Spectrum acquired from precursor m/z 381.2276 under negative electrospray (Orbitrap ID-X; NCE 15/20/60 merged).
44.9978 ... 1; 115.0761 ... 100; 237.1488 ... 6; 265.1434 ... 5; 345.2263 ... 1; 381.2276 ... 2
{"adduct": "[M-H]-", "formula": "C21H34O6", "smiles": "CCCCCC(=O)OC1C=C2COC(O)C2(O)C2(C)C(O)CCC(C)(C)C12", "name": "(1,9,9b-trihydroxy-6,6,9a-trimethyl-3,5,5a,7,8,9-hexahydro-1H-benzo[e][2]benzofuran-5-yl) hexanoate"}
